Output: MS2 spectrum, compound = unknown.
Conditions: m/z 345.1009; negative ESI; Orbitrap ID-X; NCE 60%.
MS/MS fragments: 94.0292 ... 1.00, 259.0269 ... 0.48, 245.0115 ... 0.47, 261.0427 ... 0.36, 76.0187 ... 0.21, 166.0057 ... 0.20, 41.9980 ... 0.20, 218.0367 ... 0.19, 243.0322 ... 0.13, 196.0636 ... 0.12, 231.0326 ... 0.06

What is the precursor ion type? [M-H]-. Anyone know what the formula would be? C18H19ClN2O3. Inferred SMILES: Cc1ccc(Cl)cc1NC(=O)c1ccc(OC2CCOCC2)nc1.
